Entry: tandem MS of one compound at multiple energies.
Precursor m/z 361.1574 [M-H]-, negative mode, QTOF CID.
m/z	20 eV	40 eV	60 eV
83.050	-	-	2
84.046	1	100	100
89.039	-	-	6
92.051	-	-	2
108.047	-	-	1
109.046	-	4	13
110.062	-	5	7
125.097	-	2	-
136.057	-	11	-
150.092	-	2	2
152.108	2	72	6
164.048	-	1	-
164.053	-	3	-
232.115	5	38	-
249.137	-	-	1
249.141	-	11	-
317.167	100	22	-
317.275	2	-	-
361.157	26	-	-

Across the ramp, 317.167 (C18H22FN2O2-) is the base peak at the low end and 84.046 (C4H6NO-) at the high end.
formula	C19H23FN2O4
name	1-(4-{[(3-fluoro-4-methylphenyl)methyl]carbamoyl}piperidine-1-carbonyl)cyclopropane-1-carboxylic acid
smiles	Cc1ccc(CNC(=O)C2CCN(C(=O)C3(C(=O)O)CC3)CC2)cc1F
